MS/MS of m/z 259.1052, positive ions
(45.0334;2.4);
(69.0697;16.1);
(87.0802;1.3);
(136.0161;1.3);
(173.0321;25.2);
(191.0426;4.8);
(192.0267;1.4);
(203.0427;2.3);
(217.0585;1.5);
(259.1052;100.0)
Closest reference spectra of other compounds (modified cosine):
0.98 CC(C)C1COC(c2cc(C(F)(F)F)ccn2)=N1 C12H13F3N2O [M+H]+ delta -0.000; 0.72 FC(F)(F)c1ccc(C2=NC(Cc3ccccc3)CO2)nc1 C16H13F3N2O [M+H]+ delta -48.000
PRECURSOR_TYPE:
[M+H]+
Exact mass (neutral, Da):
258.0980
Formula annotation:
C12H13F3N2O
Which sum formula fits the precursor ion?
C12H14F3N2O+
What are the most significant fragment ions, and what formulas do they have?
191.0426 C7H6F3N2O+, 173.0321 C7H4F3N2+, 69.0697 C5H9+
Predicted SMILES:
CC(C)C1COC(c2ccc(C(F)(F)F)cn2)=N1
Instrument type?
Orbitrap ID-X
Energy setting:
NCE 20
